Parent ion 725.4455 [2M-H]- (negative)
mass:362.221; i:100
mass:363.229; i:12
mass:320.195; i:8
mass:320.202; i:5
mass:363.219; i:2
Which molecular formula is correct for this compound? C18H29N5O3. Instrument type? Bruker timsTOF Pro 2. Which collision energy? 60 eV. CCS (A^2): 270.1.
